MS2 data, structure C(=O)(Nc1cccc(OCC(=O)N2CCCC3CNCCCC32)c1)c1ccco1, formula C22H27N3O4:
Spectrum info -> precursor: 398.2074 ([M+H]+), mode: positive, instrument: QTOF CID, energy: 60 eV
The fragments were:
• 95.0131   1.00
• 148.0396   0.24
• 70.0652   0.24
• 138.1283   0.22
• 96.0812   0.15
• 110.0968   0.14
• 124.1122   0.12
• 84.0807   0.12
• 79.0543   0.10
• 136.1122   0.08
• 93.0701   0.07
• 204.0658   0.07
• 188.0713   0.07
• 91.0546   0.06
• 122.0965   0.06
• 95.0858   0.05
• 82.0651   0.05
• 150.1279   0.05
• 81.0699   0.05
• 77.0387   0.04
